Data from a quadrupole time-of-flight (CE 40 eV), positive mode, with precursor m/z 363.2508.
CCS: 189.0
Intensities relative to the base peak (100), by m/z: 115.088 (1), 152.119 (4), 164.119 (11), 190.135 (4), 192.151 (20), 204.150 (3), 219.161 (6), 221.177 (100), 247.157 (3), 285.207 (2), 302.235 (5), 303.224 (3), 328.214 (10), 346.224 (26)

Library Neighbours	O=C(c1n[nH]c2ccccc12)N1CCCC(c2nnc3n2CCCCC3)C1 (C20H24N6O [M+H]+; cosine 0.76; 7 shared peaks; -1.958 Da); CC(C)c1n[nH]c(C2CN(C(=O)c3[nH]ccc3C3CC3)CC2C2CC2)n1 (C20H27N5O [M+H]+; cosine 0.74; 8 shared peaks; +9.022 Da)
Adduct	[M+H]+
Candidate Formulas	C18H30N6O2 (+1.4 ppm), C15H31FN6O3 (-1.8 ppm), C17H35ClN4O2 (-3.7 ppm), C13H30F4N6O (+5.0 ppm), C13H28F2N10 (-8.6 ppm); 24 CHNOPSFCl formulas within 10 ppm
Formula	C18H30N6O2
Smiles	CCCC(NC(N)=O)C(=O)N1CCCC(c2nnc3n2CCCCC3)C1
